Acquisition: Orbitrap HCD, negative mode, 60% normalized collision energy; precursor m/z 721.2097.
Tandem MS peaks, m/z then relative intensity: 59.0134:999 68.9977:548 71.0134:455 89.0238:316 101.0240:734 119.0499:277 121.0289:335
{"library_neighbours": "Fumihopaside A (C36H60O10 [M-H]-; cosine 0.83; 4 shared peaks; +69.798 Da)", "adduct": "[M+Cl]-", "neutral_mass": "686.2422", "formula": "C31H42O17", "np_class": "Terpenoids; Monoterpenoids", "smiles": "C1(O)C(O)C(COC(=O)CC2C(C(=O)OC)=COC(OC3OC(CO)C(O)C(O)C3O)C2=CC)OC(OCCc2ccc(O)cc2)C1O", "name": "Nuezhenide"}
